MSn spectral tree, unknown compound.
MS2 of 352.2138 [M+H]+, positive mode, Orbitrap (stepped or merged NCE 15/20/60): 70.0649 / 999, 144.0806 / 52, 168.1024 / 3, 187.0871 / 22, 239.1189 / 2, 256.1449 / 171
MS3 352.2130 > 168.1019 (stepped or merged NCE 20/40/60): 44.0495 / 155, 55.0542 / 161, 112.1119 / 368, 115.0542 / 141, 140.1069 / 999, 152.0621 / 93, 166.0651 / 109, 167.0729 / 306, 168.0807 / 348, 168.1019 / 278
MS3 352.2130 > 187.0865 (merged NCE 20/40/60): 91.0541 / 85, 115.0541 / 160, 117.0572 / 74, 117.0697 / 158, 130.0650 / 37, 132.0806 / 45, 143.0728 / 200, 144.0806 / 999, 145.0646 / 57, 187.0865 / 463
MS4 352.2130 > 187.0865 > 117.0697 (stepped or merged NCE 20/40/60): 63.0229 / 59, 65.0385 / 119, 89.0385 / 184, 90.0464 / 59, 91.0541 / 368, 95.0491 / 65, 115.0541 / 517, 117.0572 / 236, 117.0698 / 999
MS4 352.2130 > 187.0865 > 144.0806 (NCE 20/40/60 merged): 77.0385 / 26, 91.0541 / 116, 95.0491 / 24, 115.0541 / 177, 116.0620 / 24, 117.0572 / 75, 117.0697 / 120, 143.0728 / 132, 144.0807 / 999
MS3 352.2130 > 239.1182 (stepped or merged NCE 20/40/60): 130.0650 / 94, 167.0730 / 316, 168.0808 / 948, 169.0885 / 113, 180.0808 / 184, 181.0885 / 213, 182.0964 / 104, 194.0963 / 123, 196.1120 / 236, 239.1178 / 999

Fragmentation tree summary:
C20H26N5O+ -(C13H14N)-> C7H12N4O+
C20H26N5O+ -(C9H15N3)-> C11H11N2O+ -(CHNO)-> C10H10N+
C20H26N5O+ -(C5H11N3)-> C15H15N2O+
{"formula": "C20H25N5O", "smiles": "C(CNC(=O)N1CCCC1c1c(C)n[nH]c1C)c1c[nH]c2ccccc12"}
